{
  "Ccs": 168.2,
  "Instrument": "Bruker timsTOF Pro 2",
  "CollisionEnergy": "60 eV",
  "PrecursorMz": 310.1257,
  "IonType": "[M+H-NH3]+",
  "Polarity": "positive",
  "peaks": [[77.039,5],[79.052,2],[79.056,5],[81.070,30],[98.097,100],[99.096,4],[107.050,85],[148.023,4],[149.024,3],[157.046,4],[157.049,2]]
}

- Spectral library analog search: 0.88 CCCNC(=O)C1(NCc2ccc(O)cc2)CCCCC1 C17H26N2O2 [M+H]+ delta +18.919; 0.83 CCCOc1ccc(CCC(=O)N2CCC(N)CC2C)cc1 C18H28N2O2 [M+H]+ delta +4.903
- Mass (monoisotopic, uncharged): 326.1442
- Candidate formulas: C16H20F2N2O3 (+2.4 ppm), C14H25F2O4P (-2.7 ppm), C20H23O2P (+4.3 ppm), C12H27N2O4PS (+6.3 ppm); 43 CHNOPSFCl formulas within 10 ppm
- Suggest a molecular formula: C16H20F2N2O3
- Deduce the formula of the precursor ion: C16H18F2NO3+
- Detected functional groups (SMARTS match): amide, benzene ring
- Compound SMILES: NC(=O)C1(NC(=O)Cc2ccc(OC(F)F)cc2)CCCCC1
